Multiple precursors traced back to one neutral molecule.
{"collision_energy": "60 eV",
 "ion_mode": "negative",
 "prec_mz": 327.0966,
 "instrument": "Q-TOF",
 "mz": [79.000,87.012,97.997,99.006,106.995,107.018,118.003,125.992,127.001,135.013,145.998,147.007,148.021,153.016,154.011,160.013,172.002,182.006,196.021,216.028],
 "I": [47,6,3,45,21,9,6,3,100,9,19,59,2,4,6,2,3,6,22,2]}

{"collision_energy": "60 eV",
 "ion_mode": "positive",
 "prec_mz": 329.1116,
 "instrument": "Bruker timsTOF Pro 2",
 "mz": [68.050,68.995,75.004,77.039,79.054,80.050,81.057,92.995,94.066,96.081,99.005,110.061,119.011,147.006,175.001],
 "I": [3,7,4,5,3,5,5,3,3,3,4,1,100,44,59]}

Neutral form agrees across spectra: 328.1039 from 327.0966 as [M-H]-; 328.1043 from 329.1116 as [M+H]+.
What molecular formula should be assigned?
C15H15F3N2O3
Assigned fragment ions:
from the [M+H]+ precursor, 175.001 C7H2F3O2+, 147.006 C6H2F3O+, 119.011 C5H2F3+, 80.050 C5H6N+, 77.039 C6H5+
SMILES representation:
Cc1noc(C)c1CCCNC(=O)c1cc(F)c(F)c(O)c1F
Q: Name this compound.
N-[3-(3,5-dimethyl-1,2-oxazol-4-yl)propyl]-2,4,5-trifluoro-3-hydroxybenzamide
